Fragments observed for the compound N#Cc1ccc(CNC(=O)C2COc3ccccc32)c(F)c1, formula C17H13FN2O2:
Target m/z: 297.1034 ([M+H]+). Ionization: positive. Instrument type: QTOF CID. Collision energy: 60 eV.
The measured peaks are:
peak_mz = 65.0393, rel = 25 / peak_mz = 77.0391, rel = 48 / peak_mz = 81.0143, rel = 38 / peak_mz = 83.0291, rel = 38 / peak_mz = 91.0545, rel = 939 / peak_mz = 107.0296, rel = 981 / peak_mz = 108.0246, rel = 86 / peak_mz = 114.0354, rel = 28 / peak_mz = 115.0550, rel = 137 / peak_mz = 117.0707, rel = 151 / peak_mz = 119.0477, rel = 28 / peak_mz = 134.0406, rel = 999
CCS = 171.7
